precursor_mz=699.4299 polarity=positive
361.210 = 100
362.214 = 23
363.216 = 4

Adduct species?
[2M+Na]+
Best-fit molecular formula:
C18H30N2O4
What's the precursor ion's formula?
C36H60N4NaO8+
Which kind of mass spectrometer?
Bruker timsTOF Pro 2
Energy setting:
40 eV
CCS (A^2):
278.9
